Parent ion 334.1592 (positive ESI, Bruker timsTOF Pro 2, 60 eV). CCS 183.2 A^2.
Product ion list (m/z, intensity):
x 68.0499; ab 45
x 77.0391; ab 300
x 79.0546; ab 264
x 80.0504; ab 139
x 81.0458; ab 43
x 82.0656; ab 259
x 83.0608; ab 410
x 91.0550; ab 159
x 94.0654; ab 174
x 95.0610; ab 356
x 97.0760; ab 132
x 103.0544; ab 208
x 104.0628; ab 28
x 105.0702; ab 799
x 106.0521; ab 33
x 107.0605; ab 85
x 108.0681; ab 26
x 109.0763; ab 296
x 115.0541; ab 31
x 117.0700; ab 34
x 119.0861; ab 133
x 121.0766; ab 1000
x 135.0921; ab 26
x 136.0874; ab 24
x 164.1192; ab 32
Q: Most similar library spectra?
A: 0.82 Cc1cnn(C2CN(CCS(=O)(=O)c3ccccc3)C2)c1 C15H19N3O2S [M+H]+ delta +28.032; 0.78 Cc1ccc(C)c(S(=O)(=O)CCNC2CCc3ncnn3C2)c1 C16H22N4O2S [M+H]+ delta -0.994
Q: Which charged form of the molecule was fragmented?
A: [M+H]+
Q: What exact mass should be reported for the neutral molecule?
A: 333.1511
Q: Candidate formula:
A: C17H23N3O2S
Q: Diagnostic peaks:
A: 77.0391 = phenyl
Q: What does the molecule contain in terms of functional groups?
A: sulfone, tertiary amine, benzene ring, pyrazole
Q: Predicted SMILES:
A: Cc1ccc(C)c(S(=O)(=O)CCN2CC(n3cc(C)cn3)C2)c1
